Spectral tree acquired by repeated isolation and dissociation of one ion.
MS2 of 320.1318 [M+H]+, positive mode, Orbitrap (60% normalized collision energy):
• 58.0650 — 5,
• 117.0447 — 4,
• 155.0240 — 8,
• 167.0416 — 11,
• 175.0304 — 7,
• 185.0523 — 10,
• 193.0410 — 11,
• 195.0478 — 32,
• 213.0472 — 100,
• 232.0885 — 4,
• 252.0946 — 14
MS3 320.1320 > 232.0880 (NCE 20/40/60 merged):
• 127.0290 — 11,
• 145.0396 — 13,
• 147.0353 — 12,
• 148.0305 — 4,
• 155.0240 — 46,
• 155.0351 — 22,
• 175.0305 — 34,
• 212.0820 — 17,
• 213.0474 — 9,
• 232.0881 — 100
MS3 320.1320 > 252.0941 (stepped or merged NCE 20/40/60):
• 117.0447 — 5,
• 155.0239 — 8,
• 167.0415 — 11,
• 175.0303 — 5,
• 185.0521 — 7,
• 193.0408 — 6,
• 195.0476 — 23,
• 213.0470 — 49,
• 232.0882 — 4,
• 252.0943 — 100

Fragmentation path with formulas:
C15H16F2N5O+ -(C3H5FN2)-> C12H11FN3O+
C15H16F2N5O+ -(C3H4N2)-> C12H12F2N3O+
{"formula": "C15H15F2N5O", "smiles": "CN(CCn1cccn1)C(=O)c1cccc2[nH]c(C(F)F)nc12"}
